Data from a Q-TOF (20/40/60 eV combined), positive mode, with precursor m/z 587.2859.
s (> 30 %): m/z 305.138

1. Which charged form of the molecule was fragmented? [2M+Na]+
2. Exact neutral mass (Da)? 282.1481
3. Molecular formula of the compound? C16H18N4O
4. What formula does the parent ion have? C32H36N8NaO2+
